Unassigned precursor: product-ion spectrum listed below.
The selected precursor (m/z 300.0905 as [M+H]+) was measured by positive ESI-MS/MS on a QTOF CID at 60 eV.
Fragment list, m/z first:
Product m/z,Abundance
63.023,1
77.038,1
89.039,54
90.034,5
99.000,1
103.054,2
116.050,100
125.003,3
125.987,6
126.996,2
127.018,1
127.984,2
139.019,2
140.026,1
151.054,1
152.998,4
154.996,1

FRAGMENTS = 152.998 C7H4ClNO+; 116.050 C8H6N+; 90.034 C6H4N+; 89.039 C7H5+
FORMULA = C16H14ClN3O
GROUPS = amide, aniline nitrogen, nitrile, benzene ring, aryl chloride
NAME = 2-chloro-4-{[(4-cyanophenyl)methyl]amino}-N-methylbenzamide
SMILES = c1(NCc2ccc(C#N)cc2)ccc(C(=O)NC)c(Cl)c1
